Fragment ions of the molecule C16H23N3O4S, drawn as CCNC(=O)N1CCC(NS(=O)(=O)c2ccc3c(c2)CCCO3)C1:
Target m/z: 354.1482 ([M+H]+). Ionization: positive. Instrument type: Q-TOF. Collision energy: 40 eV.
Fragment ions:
> 30 %	133.066 149.061 161.072 197.027
5–30 %	105.071 181.033 283.112
≤ 5 %	77.040 79.055 85.077 103.055 105.034
